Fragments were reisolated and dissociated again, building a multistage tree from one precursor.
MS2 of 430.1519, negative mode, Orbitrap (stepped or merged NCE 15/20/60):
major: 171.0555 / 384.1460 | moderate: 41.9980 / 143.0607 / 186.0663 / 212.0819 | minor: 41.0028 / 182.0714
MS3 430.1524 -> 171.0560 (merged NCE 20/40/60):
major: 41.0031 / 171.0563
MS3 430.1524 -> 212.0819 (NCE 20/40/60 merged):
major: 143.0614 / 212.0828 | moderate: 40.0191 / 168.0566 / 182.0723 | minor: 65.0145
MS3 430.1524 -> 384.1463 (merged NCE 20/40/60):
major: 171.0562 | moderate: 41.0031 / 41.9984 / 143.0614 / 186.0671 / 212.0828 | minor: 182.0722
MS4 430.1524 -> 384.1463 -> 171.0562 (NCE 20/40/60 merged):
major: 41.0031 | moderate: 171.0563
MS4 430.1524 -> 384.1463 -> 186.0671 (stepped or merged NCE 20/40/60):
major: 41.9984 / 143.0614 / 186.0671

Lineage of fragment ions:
C23H20N5O4- -(C13H13N3O3)-> C10H7N2O-
C23H20N5O4- -(C11H10N2O3)-> C12H10N3O-
C23H20N5O4- -(CH2O2)-> C22H18N5O2- -(C12H11N3O)-> C10H7N2O-
C23H20N5O4- -(CH2O2)-> C22H18N5O2- -(C12H10N2O)-> C10H8N3O-
Precursor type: [M+HCOO]-. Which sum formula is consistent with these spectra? C22H19N5O2. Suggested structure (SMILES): O=C(NCCn1nc(-c2ccccc2)ccc1=O)c1cc(-c2ccccc2)n[nH]1.
